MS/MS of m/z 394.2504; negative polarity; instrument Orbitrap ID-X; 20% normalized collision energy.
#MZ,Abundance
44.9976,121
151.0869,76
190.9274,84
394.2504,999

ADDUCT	[M-H]-
FORMULA	C24H33N3O2
PRECURSOR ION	C24H32N3O2-
SMILES	CCc1ccc(CNC(=O)CC2CCN(C(=O)c3[nH]c(C)c(C)c3C)CC2)cc1
